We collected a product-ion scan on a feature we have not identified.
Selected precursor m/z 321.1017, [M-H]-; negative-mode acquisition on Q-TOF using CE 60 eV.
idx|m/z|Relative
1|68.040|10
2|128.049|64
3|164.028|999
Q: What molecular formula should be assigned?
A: C16H19ClN2O3
Q: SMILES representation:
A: CCC(C)(CC(=O)O)NC(=O)c1c(Cl)c2ccccc2n1C
